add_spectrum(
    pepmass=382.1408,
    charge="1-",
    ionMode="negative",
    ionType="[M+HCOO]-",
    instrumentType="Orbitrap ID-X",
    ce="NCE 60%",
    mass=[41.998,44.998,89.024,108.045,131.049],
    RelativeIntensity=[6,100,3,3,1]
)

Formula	C19H19N3O3
Fragments	41.998 CNO-
Diagnostic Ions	41.998 = cyanate
Smiles	Cc1ccc(-c2nc(CCNC(=O)c3ccc(=O)n(C)c3)co2)cc1
